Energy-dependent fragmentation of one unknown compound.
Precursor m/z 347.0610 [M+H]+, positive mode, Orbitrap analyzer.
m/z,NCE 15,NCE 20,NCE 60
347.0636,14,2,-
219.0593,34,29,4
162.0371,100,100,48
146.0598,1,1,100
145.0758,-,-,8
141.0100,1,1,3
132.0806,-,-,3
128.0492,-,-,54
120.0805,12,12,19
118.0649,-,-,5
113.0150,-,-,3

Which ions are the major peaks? 219.0593 C11H11N2OS+; 162.0371 C9H8NS+; 120.0805 C8H10N+. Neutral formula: C17H15ClN2O2S. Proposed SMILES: O(CC(=O)NC(=S)N1CCc2ccccc21)c1ccccc1Cl.
